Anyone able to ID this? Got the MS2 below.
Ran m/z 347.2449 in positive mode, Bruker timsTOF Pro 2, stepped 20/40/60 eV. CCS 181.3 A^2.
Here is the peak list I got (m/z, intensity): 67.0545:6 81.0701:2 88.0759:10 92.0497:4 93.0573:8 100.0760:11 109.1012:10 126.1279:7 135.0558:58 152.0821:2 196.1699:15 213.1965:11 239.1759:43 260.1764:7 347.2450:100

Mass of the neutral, [M+H]+ basis: 347.2449 - 1.0073 = 346.2376 Da
We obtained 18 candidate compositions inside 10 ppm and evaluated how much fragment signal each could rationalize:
C16H31FN4O3 -1.1 ppm, 63%
C19H30N4O2 +2.2 ppm, 100%
C17H35N2O3P -2.6 ppm, 63%
C14H31ClN8 +4.6 ppm, 50%
C16H34N4O2S -7.6 ppm, 63%
C19H30N4O2 was retained as the molecular formula: +2.2 ppm, RDBE 7, best fragment agreement.
Assign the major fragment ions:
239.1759 C13H23N2O2+, loss of C6H8N2
213.1965 C12H25N2O+, loss of C7H6N2O
196.1699 C12H22NO+, loss of C7H9N3O
135.0558 C7H7N2O+, loss of C12H24N2O
126.1279 C8H16N+, loss of C11H15N3O2
109.1012 C8H13+, loss of C11H18N4O2
100.0760 C5H10NO+, loss of C14H21N3O; methylene-morpholinium
93.0573 C6H7N+, loss of C13H24N3O2
88.0759 C4H10NO+, loss of C15H21N3O
Product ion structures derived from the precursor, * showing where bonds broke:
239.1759 *C(=O)NCC1(CN2CCOCC2)CCCCC1
213.1965 *NCC1(CN2CCOCC2)CCCCC1
196.1699 *CC1(CN2CCOCC2)CCCCC1
135.0558 *C(=O)NCc1ccncc1
So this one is 1-({1-[(morpholin-4-yl)methyl]cyclohexyl}methyl)-3-[(pyridin-4-yl)methyl]urea, C19H30N4O2, with SMILES O=C(NCc1ccncc1)NCC1(CN2CCOCC2)CCCCC1.
